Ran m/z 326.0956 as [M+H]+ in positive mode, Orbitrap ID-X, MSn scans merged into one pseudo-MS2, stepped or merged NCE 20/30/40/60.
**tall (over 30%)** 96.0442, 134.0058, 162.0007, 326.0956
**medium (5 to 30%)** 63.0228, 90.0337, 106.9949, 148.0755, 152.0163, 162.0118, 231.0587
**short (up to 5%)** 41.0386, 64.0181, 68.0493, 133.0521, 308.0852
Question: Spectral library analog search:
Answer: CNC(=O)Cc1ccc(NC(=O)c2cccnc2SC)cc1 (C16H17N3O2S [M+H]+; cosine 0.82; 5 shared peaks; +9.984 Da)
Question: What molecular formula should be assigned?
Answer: C17H15N3O2S
Question: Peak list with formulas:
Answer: 231.0587 C12H11N2OS+, 162.0007 C8H4NOS+, 148.0755 C9H10NO+, 134.0058 C7H4NS+, 96.0442 C5H6NO+, 90.0337 C6H4N+, 68.0493 C4H6N+, 63.0228 C5H3+
Question: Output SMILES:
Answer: O=C(c1ccc2ncsc2c1)N1CC(COc2cccnc2)C1
